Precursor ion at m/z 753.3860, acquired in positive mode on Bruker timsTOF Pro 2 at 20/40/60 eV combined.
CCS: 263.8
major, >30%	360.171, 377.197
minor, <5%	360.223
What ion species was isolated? [2M+H]+. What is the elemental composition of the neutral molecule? C22H24N4O2. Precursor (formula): C44H49N8O4+. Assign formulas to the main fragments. 377.197 C22H25N4O2+; 360.171 C22H22N3O2+. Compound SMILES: N1(C(=O)Cn2cc(C(N)=O)c3ccccc32)CCCCCC1c1ccncc1.
